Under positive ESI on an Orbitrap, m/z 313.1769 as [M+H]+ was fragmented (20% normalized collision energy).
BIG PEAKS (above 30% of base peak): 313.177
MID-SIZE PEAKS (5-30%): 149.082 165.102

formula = C16H20N6O
fragments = 165.102 C9H13N2O+, 149.082 C7H9N4+
class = N-acylpiperidines
groups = amide, nitrile, piperidine, pyrimidine
smiles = CC1CCN(C(=O)CC#N)CC1N(C)c1ncnc2[nH]ccc12
name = Tofacitinib
